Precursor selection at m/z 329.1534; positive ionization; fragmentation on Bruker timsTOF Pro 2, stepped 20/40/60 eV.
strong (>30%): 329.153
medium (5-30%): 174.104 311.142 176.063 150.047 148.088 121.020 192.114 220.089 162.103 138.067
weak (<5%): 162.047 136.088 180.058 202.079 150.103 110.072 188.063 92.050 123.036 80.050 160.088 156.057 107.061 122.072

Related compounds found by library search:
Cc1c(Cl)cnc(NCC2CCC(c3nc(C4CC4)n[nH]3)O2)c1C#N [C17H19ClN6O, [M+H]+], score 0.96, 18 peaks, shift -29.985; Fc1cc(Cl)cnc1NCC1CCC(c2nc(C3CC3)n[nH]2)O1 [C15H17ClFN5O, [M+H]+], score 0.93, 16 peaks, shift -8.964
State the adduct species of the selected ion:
[M+H]+
Candidate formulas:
C8H19ClF2N10 (+3.2 ppm), C16H17FN6O (+4.1 ppm), C21H19F3 (+6.8 ppm), C19H16N6 (+7.6 ppm), C11H26ClN4O3P (+9.2 ppm); 49 CHNOPSFCl formulas within 10 ppm
Molecular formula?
C16H17FN6O
Formula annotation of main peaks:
311.142 C16H16FN6+, 220.089 C11H11FN3O+, 192.114 C10H14N3O+, 176.063 C9H7FN3+, 162.047 C8H5FN3+, 150.047 C7H5FN3+, 138.067 C6H8N3O+, 121.020 C6H2FN2+
Substance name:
6-({[(2R,5S)-5-(3-cyclopropyl-1H-1,2,4-triazol-5-yl)oxolan-2-yl]methyl}amino)-5-fluoropyridine-3-carbonitrile
Structure, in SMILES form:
N#Cc1cnc(NCC2CCC(c3nc(C4CC4)n[nH]3)O2)c(F)c1
